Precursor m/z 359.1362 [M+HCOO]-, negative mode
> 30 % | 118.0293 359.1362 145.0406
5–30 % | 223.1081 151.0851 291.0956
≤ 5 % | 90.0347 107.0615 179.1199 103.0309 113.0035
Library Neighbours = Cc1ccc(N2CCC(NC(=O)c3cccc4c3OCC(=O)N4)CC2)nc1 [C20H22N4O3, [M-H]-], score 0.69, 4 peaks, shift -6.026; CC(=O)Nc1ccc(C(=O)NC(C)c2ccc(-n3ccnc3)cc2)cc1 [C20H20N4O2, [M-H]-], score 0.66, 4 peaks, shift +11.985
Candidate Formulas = C16H18N4O3 (+0.3 ppm), C15H23ClN2O3 (-5.5 ppm), C16H21ClF2N2 (+5.9 ppm); 41 CHNOPSFCl formulas within 10 ppm
Formula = C16H18N4O3
Smiles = N#Cc1cccc(OCc2cn(CC3(O)CCCOC3)nn2)c1
Instrument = Bruker timsTOF Pro 2
Collision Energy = 20/40/60 eV combined
Ccs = 183.7
